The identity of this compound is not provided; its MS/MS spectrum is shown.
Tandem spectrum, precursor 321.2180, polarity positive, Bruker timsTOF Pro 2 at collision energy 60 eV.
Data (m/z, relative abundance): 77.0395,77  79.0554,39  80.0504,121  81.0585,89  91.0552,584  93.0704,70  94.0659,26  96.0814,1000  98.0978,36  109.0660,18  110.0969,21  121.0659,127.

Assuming [M+H]+, what neutral mass results? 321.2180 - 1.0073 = 320.2107 Da.
Within 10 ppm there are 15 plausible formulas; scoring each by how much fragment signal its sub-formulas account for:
C15H29FN2O4 -1.3 ppm, 97%
C18H28N2O3 +2.3 ppm, 100%
C11H25FN8O2 +7.1 ppm, 100%
C13H26F2N6O -9.0 ppm, 94%
Result: C18H28N2O3 (+2.3 ppm, RDBE 6). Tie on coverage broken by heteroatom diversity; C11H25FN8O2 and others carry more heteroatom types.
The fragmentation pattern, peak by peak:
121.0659 C8H9O+, loss of C10H20N2O2
96.0814 C6H10N+, loss of C12H19NO3
93.0704 C7H9+, loss of C11H20N2O3
91.0552 C7H7+, loss of C11H22N2O3
81.0585 C5H7N+, loss of C13H22NO3
80.0504 C5H6N+, loss of C13H23NO3
77.0395 C6H5+, loss of C12H24N2O3; phenyl
The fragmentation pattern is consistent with Cc1cccc(OCCC(=O)N2CCCC(O)(CN(C)C)C2)c1, formula C18H28N2O3.
